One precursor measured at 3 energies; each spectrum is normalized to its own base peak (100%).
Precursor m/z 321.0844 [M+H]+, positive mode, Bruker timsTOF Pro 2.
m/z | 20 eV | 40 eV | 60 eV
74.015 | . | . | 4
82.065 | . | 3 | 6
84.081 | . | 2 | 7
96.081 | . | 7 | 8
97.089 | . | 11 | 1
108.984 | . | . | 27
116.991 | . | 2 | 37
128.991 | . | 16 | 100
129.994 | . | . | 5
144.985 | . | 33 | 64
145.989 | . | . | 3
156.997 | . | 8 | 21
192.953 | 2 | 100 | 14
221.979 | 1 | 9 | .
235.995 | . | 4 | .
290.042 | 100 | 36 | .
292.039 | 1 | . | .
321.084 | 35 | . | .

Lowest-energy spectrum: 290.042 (C12H14ClFNO2S+) on top. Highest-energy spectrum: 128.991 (C6H3ClF+) on top.
FRAGMENTS: 290.042 C12H14ClFNO2S+; 192.953 C6H3ClFO2S+; 128.991 C6H3ClF+; 108.984 C6H2Cl+; 97.089 C6H11N+
FORMULA: C13H18ClFN2O2S
SMILES: CNCC1CCN(S(=O)(=O)c2ccc(Cl)cc2F)CC1
